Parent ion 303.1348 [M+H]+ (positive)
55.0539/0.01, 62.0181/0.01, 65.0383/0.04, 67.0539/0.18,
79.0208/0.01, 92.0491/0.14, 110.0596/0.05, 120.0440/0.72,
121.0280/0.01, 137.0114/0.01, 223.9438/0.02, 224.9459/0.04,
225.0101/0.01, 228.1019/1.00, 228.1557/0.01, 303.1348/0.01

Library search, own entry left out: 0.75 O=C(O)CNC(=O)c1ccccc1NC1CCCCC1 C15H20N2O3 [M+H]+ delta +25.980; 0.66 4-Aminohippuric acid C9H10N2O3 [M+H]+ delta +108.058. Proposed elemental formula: C16H18N2O4. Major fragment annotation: 228.1019 C14H14NO2+, 120.0440 C7H6NO+, 110.0596 C6H8NO+, 92.0491 C6H6N+, 67.0539 C5H7+, 65.0383 C5H5+. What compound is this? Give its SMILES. O=C(O)CNC(=O)c1ccc(NC(=O)CC2C=CCC2)cc1. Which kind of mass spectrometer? Orbitrap ID-X. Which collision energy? stepped or merged NCE 15/20/60.
